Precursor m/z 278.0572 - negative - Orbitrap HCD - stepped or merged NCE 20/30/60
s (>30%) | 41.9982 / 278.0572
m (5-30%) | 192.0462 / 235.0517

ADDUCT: [M-H]-
CANDIDATE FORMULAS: C15H9N3O3 (+0.3 ppm), C12H13ClF3NO (+2.5 ppm), C12H10FN3O4 (-3.8 ppm); 17 CHNOPSFCl formulas within 5 ppm
FORMULA: C12H10FN3O4
DIAGNOSTIC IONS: 41.9982 = cyanate
CLASS: Imidazolidines
NAME: Fidarestat
SMILES: NC(=O)C1CC2(NC(=O)NC2=O)c2cc(F)ccc2O1
